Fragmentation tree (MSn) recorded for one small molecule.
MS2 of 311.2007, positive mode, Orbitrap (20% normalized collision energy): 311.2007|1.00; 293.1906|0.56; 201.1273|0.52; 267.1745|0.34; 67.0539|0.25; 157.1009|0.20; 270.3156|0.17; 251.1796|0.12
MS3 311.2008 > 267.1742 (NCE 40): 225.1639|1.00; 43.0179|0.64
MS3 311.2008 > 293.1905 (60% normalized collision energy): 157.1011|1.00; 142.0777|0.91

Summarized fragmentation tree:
C21H27O2+ -(C2H4O)-> C19H23O+
C21H27O2+ -(H2O)-> C21H25O+
{"adduct": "[M+H-2H2O]+", "formula": "C21H30O4", "class": "Steroids and steroid derivatives / Oxosteroids", "smiles": "CC(=O)C1=CCC2C3CC=C4CC(O)CC(O)C4(C)C3C(O)CC12C"}
